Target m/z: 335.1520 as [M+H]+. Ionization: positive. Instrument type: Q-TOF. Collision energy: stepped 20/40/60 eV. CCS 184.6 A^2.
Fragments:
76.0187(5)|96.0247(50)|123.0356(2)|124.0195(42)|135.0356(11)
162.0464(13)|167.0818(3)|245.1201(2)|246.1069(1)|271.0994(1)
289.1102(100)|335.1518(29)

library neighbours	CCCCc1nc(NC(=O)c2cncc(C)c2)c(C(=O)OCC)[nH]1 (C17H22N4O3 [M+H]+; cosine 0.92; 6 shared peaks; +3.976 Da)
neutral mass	334.1441
formula	C16H19FN4O3
precursor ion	C16H20FN4O3+
fragments	289.1102 C14H14FN4O2+; 167.0818 C8H11N2O2+; 124.0195 C6H3FNO+; 96.0247 C5H3FN+; 76.0187 C5H2N+
name	ethyl 2-butyl-4-(5-fluoropyridine-3-amido)-1H-imidazole-5-carboxylate
smiles	CCCCc1nc(NC(=O)c2cncc(F)c2)c(C(=O)OCC)[nH]1
